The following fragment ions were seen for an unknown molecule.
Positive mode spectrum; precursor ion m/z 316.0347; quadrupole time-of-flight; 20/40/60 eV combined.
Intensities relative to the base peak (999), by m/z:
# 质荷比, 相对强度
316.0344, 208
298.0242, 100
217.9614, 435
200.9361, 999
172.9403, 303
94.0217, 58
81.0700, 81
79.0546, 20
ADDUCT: [M+H]+
FORMULA: C13H15BrFNO2
SMILES: CC1(C)C(O)CC1NC(=O)c1cc(F)ccc1Br
